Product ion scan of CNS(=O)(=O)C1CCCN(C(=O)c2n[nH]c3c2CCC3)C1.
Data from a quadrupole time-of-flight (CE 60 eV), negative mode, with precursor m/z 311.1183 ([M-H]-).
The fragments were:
#,m/z,Relative intensity,annotation
1,63.9640,545,O2S-
2,64.9716,371,HO2S-
3,78.0118,50,
4,92.9904,35,CH3NO2S-
5,93.9976,1000,CH4NO2S-
6,105.0454,93,C6H5N2-
7,107.0618,131,C6H7N2-
8,150.0678,31,C7H8N3O-
Collision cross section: 170.5
